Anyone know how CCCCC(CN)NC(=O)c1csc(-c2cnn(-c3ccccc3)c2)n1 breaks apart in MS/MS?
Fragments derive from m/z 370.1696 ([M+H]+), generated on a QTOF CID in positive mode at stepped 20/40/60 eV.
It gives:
mz,intensity
104.050,2
155.061,3
169.064,15
182.072,36
226.045,16
253.055,31
254.040,85
271.065,15
272.054,8
283.066,3
352.160,38
353.145,100
370.171,24
CCS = 202.6
